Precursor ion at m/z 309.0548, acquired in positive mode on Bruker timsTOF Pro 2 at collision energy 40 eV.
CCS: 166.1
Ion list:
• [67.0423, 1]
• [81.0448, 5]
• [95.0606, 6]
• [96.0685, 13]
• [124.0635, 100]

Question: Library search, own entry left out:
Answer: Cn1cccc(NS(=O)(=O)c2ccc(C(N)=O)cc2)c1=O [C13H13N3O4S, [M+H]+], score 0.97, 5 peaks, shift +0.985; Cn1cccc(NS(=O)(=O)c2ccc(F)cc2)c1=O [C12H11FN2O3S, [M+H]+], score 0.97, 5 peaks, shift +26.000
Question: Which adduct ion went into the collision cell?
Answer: [M+H]+
Question: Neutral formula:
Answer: C13H12N2O5S
Question: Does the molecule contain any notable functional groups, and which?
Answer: carboxylic acid, sulfonamide, benzene ring, pyridine
Question: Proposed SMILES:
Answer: c1ccc(NS(=O)(=O)c2ccc(C(=O)O)cc2)c(=O)n1C
